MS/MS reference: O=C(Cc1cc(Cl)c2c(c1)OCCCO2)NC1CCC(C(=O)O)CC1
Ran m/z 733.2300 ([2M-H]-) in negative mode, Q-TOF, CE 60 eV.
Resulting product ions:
142.088 685 <C7H12NO2-> | 167.028 22 <C9H8ClO-> | 168.066 56 <C8H10NO3-> | 281.082 123 | 366.111 1000 <C18H21ClNO5->
